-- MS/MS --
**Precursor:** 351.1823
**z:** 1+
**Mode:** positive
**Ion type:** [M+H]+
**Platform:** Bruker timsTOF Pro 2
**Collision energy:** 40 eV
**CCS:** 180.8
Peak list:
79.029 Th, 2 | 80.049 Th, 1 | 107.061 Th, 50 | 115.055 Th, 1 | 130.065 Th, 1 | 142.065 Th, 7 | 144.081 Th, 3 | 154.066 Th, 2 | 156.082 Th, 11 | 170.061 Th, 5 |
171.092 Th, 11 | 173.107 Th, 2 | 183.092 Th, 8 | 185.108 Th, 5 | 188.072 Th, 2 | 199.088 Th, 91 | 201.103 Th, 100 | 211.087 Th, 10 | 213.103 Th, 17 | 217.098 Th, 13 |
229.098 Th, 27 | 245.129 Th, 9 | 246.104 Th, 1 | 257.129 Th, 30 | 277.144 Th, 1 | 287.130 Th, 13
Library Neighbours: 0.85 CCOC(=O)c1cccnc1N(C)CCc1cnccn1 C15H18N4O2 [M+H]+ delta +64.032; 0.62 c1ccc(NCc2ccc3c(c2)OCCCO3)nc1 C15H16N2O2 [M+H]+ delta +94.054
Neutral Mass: 350.1743
Formula: C20H22N4O2
Precursor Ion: C20H23N4O2+
Fragments: 257.129 C15H17N2O2+; 229.098 C13H13N2O2+; 201.103 C12H13N2O+; 199.088 C12H11N2O+; 107.061 C6H7N2+
Groups: ester, benzene ring, pyridine
Smiles: CCOC(=O)c1c(N(C)CCc2cnccn2)nc2ccccc2c1C
